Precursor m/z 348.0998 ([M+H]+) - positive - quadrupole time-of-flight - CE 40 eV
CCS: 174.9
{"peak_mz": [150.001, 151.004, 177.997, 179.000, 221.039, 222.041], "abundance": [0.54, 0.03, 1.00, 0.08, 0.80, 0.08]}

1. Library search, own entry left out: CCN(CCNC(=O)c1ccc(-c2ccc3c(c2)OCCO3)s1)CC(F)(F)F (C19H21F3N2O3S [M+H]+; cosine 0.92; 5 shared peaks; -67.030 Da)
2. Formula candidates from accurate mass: C11H18ClN7O2S (-1.7 ppm), C14H16F3N3O2S (+2.9 ppm), C19H16F3NS (-8.7 ppm), C9H19FN3O8P (+9.1 ppm), C14H22ClN3OS2 (+9.3 ppm); 91 CHNOPSFCl formulas within 10 ppm
3. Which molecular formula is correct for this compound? C14H16F3N3O2S
4. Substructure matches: amide; tertiary amine; furan; thiazole; trifluoromethyl
5. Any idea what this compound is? N-{2-[ethyl(2,2,2-trifluoroethyl)amino]ethyl}-2-(furan-2-yl)-1,3-thiazole-5-carboxamide
6. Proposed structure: C(C)N(CCNC(=O)c1cnc(-c2ccco2)s1)CC(F)(F)F
